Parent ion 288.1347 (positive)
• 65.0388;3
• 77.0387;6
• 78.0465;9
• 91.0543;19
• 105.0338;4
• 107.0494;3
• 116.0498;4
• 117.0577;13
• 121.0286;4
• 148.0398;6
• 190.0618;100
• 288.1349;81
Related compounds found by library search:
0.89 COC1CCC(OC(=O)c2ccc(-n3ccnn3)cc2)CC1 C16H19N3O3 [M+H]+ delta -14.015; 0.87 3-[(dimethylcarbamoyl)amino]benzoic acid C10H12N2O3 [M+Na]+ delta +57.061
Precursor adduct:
[M+H]+
Calculate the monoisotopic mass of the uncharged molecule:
287.1270
Top-ranked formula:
C15H17N3O3
Product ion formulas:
190.0618 C9H8N3O2+; 121.0286 C7H5O2+; 107.0494 C7H7O+; 105.0338 C7H5O+; 91.0543 C7H7+; 78.0465 C6H6+; 77.0387 C6H5+
Which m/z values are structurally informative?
105.0338 = benzoyl; 77.0387 = phenyl
Top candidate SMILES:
CC1(COC(=O)c2ccc(-n3ccnn3)cc2)CCCO1
Assigned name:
(2-methyloxolan-2-yl)methyl 4-(1H-1,2,3-triazol-1-yl)benzoate
Instrument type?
Bruker timsTOF Pro 2
Which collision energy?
20/40/60 eV combined
CCS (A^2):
179.0
